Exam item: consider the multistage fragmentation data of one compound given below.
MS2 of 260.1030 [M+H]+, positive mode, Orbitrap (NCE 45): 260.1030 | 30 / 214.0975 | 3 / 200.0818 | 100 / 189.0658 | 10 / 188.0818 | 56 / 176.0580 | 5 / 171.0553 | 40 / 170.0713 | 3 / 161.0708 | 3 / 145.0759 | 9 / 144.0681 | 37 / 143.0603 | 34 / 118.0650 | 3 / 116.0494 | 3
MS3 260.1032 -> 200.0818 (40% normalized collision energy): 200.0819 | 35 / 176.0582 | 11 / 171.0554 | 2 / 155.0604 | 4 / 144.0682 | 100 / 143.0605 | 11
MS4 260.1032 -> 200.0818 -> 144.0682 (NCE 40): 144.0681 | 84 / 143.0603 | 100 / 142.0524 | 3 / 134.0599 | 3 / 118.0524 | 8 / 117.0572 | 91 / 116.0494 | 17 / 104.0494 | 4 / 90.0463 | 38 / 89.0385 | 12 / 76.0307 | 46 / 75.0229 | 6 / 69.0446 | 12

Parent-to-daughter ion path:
C13H14N3O3+ -(C2H4O2)-> C11H10N3O+ -(C2H2NO)-> C9H8N2+
1. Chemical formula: C13H13N3O3
2. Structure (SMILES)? O=C(O)CCNC(=O)c1cccc(-n2ccnc2)c1
